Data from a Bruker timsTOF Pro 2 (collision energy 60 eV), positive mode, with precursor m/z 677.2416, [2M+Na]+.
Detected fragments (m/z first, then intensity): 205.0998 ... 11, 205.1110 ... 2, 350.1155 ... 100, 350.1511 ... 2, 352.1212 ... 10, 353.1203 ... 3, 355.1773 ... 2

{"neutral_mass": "327.1253", "formula": "C14H21N3O4S", "smiles": "COc1ccc(N(C)C(=O)CC2CS(=O)(=O)CCN2C)cn1"}
